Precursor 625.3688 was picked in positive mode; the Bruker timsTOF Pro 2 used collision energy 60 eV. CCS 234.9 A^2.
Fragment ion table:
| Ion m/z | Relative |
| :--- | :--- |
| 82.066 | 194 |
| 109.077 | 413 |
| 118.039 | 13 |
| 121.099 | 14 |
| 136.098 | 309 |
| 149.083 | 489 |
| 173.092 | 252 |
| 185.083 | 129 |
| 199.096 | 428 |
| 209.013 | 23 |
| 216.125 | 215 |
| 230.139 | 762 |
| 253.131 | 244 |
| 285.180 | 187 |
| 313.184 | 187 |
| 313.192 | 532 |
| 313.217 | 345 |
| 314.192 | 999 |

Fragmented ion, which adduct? [2M+H]+. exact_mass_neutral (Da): 312.1811. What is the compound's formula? C15H20N8. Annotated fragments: 230.139 C12H16N5+, 199.096 C11H11N4+, 149.083 C7H9N4+. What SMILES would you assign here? Cc1cn2nc(NC3CCN(Cc4cnnn4C)C3)ccc2n1.
